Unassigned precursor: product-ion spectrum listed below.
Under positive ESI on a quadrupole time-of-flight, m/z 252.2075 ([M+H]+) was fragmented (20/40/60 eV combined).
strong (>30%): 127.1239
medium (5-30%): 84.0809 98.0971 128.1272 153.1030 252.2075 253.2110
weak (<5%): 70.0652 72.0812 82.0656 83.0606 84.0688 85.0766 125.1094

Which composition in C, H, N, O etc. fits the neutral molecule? C14H25N3O
What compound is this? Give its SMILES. CCC1(CNC(=O)N2CCN(C3CC3)CC2)CC1
